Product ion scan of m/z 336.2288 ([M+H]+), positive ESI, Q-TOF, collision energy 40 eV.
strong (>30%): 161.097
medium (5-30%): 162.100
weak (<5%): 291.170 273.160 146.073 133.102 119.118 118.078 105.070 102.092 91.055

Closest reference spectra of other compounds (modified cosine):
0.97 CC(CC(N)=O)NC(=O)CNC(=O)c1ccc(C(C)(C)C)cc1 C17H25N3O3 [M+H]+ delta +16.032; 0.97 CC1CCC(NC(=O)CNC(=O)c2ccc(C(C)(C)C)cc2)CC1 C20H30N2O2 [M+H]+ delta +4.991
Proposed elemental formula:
C18H29N3O3
Elucidated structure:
CN(C)CC(CO)NC(=O)CNC(=O)c1ccc(C(C)(C)C)cc1
Name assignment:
2-[(4-tert-butylphenyl)formamido]-N-[1-(dimethylamino)-3-hydroxypropan-2-yl]acetamide
